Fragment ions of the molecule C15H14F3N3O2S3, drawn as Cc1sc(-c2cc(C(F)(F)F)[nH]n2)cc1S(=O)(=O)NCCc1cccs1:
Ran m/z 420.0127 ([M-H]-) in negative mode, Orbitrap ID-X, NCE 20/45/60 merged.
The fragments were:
5-30% at m/z 63.9622 159.0164 180.9920 190.0002 197.0320 198.0403 229.0045 244.0156 244.9987 246.0318 294.9825 321.9938.
>30% at m/z 64.9697 124.0221 230.0124 231.0203 309.9938 420.0132.
